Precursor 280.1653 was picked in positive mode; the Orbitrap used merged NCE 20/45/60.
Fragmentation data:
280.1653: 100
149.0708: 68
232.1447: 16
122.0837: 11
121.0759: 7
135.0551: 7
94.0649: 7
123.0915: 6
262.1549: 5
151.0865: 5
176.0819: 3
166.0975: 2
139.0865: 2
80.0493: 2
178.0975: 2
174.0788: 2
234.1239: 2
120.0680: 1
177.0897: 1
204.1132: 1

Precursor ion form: [M+H]+
If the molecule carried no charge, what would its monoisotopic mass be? 279.1583
Give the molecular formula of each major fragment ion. 232.1447 C13H18N3O+, 149.0708 C8H9N2O+, 135.0551 C7H7N2O+, 122.0837 C7H10N2+, 121.0759 C7H9N2+
Fragment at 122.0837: C7H10N2+
Anyone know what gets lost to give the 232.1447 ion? CH4O2
Molecular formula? C14H21N3O3
Identify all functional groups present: amide, alcohol, aniline nitrogen, pyridine
Can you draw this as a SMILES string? CN(C)c1ccc(C(=O)NCC2(O)CCOCC2)cn1
